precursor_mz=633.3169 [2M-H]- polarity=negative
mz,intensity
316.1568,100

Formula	C18H23NO4
Fragments	316.1568 C18H22NO4-
Rdbe	8
Instrument	Bruker timsTOF Pro 2
Collision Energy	20 eV
Ccs	249.0
